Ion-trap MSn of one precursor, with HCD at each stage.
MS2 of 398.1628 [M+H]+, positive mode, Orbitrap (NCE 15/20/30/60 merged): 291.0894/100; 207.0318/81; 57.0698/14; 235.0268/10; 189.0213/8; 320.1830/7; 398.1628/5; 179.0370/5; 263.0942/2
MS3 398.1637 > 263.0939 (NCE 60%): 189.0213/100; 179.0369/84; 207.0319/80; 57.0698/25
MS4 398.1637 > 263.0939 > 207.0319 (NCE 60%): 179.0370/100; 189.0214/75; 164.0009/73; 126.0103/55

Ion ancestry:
C22H25ClN3O2+ -(C8H9NO)-> C14H16ClN2O+ -(C4H8)-> C10H8ClN2O+
Best-fit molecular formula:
C22H24ClN3O2
Molecular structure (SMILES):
Cc1cccc(NC(=O)CCc2nc3cc(Cl)ccc3n(CC(C)C)c2=O)c1
